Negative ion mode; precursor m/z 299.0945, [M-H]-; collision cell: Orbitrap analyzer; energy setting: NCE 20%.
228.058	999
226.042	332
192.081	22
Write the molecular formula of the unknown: C17H17ClN2O. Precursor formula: C17H16ClN2O-. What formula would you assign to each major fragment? 228.058 C14H11ClN-; 226.042 C14H9ClN-. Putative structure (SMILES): CCN=C1Nc2ccc(Cl)cc2C(C)(c2ccccc2)O1. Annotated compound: 6-chloro-N-ethyl-4-methyl-4-phenyl-3,1-benzoxazin-2-amine.
